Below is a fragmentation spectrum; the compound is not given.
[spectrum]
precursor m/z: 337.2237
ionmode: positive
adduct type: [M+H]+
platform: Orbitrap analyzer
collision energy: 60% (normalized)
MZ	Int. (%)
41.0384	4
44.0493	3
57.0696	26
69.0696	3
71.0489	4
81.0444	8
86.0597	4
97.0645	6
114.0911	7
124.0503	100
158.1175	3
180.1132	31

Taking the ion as [M+H]+, the neutral mass is 337.2237 - 1.0073 = 336.2164 Da.
Candidates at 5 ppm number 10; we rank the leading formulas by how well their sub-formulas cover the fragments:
C17H28N4O3 +0.8 ppm, 100%
C11H29N8O2P +3.9 ppm, 34%
C10H28N10OS -1.2 ppm, 33%
C14H29FN4O4 -2.6 ppm, 30%
C15H33N2O4P -4.1 ppm, 30%
Chosen: C17H28N4O3. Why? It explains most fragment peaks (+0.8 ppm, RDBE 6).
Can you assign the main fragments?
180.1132 C9H14N3O+, loss of C8H15NO2
124.0503 C5H6N3O+, loss of C12H23NO2
114.0911 C6H12NO+, loss of C11H17N3O2
97.0645 C6H9O+, loss of C11H20N4O2
86.0597 C4H8NO+, loss of C13H21N3O2
81.0444 C4H5N2+, loss of C13H24N2O3
71.0489 C4H7O+, loss of C13H22N4O2
57.0696 C4H9+, loss of C13H20N4O3; butyl cation
41.0384 C3H5+, loss of C14H24N4O3
Proposed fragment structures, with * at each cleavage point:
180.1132 *C(=O)Nc1cnn(CCCC)c1C
124.0503 *C(=O)Nc1cnn(*)c1C
97.0645 *CC(*)C1CCCO1
86.0597 *C1COCCN1*
Note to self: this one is CCCCn1ncc(NC(=O)N2CCOCC2C2CCCO2)c1C, C17H28N4O3.
